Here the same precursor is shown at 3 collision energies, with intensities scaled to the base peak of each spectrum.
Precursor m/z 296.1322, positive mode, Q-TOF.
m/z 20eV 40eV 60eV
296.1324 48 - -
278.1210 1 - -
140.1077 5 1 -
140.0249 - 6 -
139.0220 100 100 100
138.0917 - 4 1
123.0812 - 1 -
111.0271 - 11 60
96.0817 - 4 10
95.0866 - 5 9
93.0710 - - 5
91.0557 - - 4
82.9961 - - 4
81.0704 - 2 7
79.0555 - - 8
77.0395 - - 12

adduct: [M+H]+
fragments: 139.0220 C7H7OS+, 111.0271 C6H7S+, 77.0395 C6H5+
formula: C15H21NO3S
smiles: Cc1scc(C(=O)N2CCCC(CCC(=O)O)C2)c1C
name: 3-[1-(4,5-dimethylthiophene-3-carbonyl)piperidin-3-yl]propanoic acid
